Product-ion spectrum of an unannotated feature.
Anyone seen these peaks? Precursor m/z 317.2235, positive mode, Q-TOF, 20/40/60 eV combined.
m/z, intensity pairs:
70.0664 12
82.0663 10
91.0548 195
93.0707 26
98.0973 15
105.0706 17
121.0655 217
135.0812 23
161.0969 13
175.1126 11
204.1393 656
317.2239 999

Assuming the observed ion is [M+H]+, M is 317.2235 - 1.0073 = 316.2162 Da.
10 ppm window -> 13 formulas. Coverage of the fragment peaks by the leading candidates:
C12H28N8S +1.5 ppm, 21%
C19H28N2O2 +3.6 ppm, 98%
C14H29ClN6 +6.3 ppm, 80%
C14H26F2N6 -7.8 ppm, 21%
C12H25FN8O +8.5 ppm, 96%
Tie-break: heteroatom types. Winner C19H28N2O2 (+3.6 ppm, RDBE 7); runner-up C12H25FN8O needs more element kinds.
Fragment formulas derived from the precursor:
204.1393 C13H18NO+, loss of C6H11NO
121.0655 C8H9O+, loss of C11H20N2O
91.0548 C7H7+, loss of C12H22N2O2; benzyl/tropylium
Verdict: N(C(=O)CN1CCCC1Cc1ccccc1OC)C1CCCC1 (formula C19H28N2O2).
